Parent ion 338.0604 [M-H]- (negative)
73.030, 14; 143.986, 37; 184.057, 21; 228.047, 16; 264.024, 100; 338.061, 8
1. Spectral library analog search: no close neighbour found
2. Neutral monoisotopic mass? 339.0674
3. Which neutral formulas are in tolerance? C11H12F3N3O6 (-0.4 ppm), C16H15ClFNO4 (+0.9 ppm), C14H20ClF2NS2 (-5.0 ppm); 94 CHNOPSFCl formulas within 10 ppm
4. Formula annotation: C16H15ClFNO4
5. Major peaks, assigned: 264.024 C13H8ClFNO2-, 184.057 C12H7FN-, 143.986 C5H3ClNO2-
6. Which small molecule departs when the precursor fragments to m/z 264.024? C3H6O2
7. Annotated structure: c1cc(C(C)(CC(=O)OC)NC(=O)c2ccoc2Cl)ccc1F
8. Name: methyl 3-[(2-chlorofuran-3-yl)formamido]-3-(4-fluorophenyl)butanoate
9. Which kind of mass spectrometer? Bruker timsTOF Pro 2
10. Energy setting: 20 eV
11. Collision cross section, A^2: 173.0
